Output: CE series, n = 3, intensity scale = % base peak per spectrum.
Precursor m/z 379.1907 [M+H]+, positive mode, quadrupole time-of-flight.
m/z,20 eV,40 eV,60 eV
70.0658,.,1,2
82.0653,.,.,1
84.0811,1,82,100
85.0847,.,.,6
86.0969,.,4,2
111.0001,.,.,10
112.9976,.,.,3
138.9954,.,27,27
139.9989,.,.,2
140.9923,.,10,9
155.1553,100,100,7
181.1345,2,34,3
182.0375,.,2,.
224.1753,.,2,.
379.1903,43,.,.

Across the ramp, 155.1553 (C9H19N2+) is the base peak at the low end and 84.0811 (C5H10N+) at the high end.
Fragments	181.1345 C10H17N2O+, 155.1553 C9H19N2+, 138.9954 C7H4ClO+, 111.0001 C6H4Cl+, 84.0811 C5H10N+
Formula	C19H27ClN4O2
Smiles	O=C(NCCNC(=O)N1CCC(CN2CCCC2)C1)c1ccc(Cl)cc1
